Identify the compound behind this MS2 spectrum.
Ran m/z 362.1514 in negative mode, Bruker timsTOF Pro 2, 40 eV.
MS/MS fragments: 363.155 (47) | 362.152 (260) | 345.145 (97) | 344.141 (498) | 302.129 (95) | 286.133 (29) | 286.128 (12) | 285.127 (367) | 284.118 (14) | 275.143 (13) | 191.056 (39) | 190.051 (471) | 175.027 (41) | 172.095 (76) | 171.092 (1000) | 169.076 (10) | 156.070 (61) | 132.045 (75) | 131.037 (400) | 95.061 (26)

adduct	[M-H]-
formula	C21H21N3O3
smiles	COC(=O)c1ccc(C)c(NC(=O)c2ccc(-n3nc(C)cc3C)cc2)c1
